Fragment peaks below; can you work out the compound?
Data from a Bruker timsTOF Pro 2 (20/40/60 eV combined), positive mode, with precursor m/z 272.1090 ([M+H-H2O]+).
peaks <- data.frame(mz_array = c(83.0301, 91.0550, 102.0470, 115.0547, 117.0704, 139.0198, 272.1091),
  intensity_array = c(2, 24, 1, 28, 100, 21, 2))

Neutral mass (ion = [M+H-H2O]+): 272.1090 + 17.0033 = 289.1123 Da.
Of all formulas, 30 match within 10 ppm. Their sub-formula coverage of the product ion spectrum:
C9H16FN7OS +0.6 ppm, 100%
C13H17F2NO4 -1.0 ppm, 100%
C16H16FNO3 +3.0 ppm, 100%
On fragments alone C16H16FNO3 and C13H17F2NO4 are a draw. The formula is C16H16FNO3 (+3.0 ppm, RDBE 9).
Main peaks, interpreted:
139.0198 C7H4FO2+, loss of C9H11N
117.0704 C9H9+, loss of C7H6FNO2
115.0547 C9H7+, loss of C7H8FNO2
Fragment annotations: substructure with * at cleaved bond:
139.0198 *C(=O)c1c(O)cccc1F
117.0704 *CCc1ccc(C*)cc1
115.0547 *CCc1ccc(C*)cc1
The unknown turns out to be 2-fluoro-6-hydroxy-N-{2-[4-(hydroxymethyl)phenyl]ethyl}benzamide; its formula is C16H16FNO3 and its SMILES is O=C(NCCc1ccc(CO)cc1)c1c(O)cccc1F.
